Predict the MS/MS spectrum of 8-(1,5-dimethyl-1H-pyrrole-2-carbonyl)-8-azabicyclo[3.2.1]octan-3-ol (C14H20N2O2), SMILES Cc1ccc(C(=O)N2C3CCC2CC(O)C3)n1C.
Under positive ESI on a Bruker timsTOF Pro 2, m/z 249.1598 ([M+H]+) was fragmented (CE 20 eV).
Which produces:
[
91.055 (4) <C7H7+>
93.070 (32) <C7H9+>
110.061 (3) <C6H8NO+>
111.081 (3) <C7H11O+>
122.061 (35) <C7H8NO+>
136.077 (11) <C8H10NO+>
154.087 (33) <C8H12NO2+>
249.160 (100) <C14H21N2O2+>
]
Ion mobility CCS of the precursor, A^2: 155.5
